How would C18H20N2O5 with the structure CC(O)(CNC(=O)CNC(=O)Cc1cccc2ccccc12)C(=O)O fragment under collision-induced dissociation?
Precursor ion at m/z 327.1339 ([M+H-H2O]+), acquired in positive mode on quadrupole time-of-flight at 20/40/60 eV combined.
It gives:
> 84.0443 5 = C4H6NO+
> 102.0559 2 = C4H8NO2+
> 112.0397 7 = C5H6NO2+
> 115.0548 16
> 130.0502 16 = C5H8NO3+
> 141.0703 100 = C11H9+
> 153.0710 3 = C12H9+
> 159.0768 59 = C6H11N2O3+
> 170.0971 4 = C12H12N+
> 226.0874 2 = C14H12NO2+
> 309.1254 3 = C18H17N2O3+
> 327.1342 42 = C18H19N2O4+
